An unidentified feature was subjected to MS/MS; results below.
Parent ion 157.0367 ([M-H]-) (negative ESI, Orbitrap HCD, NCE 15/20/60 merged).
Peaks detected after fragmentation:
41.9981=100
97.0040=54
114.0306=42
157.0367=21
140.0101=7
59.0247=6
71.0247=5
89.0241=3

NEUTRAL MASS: 158.0440
PRECURSOR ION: C4H5N4O3-
FRAGMENTS: 114.0306 C3H4N3O2-; 97.0040 C3HN2O2-; 41.9981 CNO-
NEUTRAL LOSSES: CHNO (isocyanic acid) to 114.0306
DIAGNOSTIC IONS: 41.9981 = cyanate
FORMULA: C4H6N4O3
RDBE: 4
CLASS: Organoheterocyclic compounds > Azoles > Imidazoles
NP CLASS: Alkaloids; Pseudoalkaloids; Purine alkaloids
GROUPS: imide; urea
NAME: allantoin
SMILES: C1(=O)NC(=O)NC1NC(N)=O
